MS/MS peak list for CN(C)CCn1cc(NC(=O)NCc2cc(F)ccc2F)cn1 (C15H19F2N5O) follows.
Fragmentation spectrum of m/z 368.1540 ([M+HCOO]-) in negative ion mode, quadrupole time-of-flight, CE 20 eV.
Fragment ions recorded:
148.020:3[C8H3FNO-] 168.026:42[C8H4F2NO-] 322.148:100[C15H18F2N5O-]
